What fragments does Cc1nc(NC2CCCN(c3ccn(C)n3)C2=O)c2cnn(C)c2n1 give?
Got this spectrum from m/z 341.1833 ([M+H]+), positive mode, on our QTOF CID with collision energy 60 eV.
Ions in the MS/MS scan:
strong (> 30 %): 108.057 147.067 150.103
medium (5–30 %): 120.057 134.072 135.080 148.088 216.125
weak (≤ 5 %): 81.046 110.073 188.094 201.102
